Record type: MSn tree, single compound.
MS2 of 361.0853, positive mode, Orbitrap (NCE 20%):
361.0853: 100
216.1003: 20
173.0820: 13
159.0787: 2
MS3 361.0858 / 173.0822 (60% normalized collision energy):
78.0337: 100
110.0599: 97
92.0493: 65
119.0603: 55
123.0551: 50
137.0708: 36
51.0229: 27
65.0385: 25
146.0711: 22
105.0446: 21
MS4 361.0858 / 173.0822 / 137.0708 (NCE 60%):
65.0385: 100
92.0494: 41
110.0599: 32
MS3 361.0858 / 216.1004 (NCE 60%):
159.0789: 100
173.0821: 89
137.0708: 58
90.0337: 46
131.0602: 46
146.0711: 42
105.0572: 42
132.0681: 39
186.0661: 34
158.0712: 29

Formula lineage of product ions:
C17H15ClFN4O2+, minus C8H6ClFO2 gives C9H9N4+
C17H15ClFN4O2+, minus C6H3ClFO gives C11H12N4O+
- By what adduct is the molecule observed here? [M+H]+
- Give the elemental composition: C17H14ClFN4O2
- SMILES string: O=C(COc1ccc(F)cc1Cl)NCc1ccc(-n2ccnc2)nc1
